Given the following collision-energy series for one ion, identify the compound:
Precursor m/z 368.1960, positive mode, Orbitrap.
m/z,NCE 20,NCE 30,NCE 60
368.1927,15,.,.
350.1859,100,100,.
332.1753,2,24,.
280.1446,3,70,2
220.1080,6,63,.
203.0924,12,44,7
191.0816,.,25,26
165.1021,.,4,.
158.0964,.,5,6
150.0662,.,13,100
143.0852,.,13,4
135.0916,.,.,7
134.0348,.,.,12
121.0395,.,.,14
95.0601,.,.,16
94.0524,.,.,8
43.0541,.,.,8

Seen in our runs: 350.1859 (C21H24N3O2+) tops the low-energy scan, 150.0662 (C7H8N3O+) tops the high-energy scan.
{"adduct": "[M+H]+", "formula": "C21H25N3O3", "smiles": "CC(C)C(=O)Nc1cc(C(=O)N2CCC(O)(c3ccccc3)CC2)ccn1"}
